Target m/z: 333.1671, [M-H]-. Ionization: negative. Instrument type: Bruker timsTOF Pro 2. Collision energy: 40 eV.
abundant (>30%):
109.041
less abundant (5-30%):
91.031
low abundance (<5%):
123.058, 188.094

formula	C15H22N6O3
fragments	109.041 C5H5N2O-, 91.031 C5H3N2-
smiles	CCc1cc(NC(=O)N2CC(OC)CC2c2nc(C)no2)n(C)n1
